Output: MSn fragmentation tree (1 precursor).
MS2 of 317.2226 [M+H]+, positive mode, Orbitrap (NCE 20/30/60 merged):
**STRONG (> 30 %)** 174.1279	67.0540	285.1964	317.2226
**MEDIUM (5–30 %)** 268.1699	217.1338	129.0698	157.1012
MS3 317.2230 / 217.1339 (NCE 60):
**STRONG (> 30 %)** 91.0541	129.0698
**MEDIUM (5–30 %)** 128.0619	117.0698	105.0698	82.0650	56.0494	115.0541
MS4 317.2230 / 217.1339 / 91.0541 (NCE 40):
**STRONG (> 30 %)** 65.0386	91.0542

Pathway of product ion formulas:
C19H29N2O2+, minus C6H12O gives C13H17N2O+, minus C6H10N2O gives C7H7+
Question: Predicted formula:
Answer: C19H28N2O2
Question: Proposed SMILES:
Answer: COC1CCCC1C(=O)N1CCC(CN)(c2ccccc2)CC1
